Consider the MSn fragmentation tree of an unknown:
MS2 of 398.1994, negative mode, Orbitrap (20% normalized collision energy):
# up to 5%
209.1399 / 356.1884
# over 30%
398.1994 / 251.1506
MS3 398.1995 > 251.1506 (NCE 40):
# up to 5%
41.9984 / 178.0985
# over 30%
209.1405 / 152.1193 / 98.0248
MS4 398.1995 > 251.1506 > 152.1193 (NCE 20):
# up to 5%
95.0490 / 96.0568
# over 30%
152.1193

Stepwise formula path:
C21H25FN5O2- -(C9H6FN)-> C12H19N4O2- -(C4H5NO2)-> C8H14N3-
Question: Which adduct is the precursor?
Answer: [M-H]-
Question: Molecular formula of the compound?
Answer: C21H26FN5O2
Question: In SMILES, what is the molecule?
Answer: CC(=O)NC(Cc1c[nH]c2cc(F)ccc12)C(=O)Nc1cc(CC(C)(C)C)[nH]n1
